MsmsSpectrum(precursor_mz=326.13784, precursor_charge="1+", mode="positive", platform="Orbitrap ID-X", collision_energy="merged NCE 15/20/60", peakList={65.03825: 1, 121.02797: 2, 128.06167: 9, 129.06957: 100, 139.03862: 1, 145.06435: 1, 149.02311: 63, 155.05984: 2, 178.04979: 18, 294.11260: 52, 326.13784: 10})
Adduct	[M+H]+
Formula	C19H19NO4
Groups	amide; methoxy; benzene ring
Smiles	COC1(CNC(=O)c2ccc3c(c2)OCO3)Cc2ccccc2C1
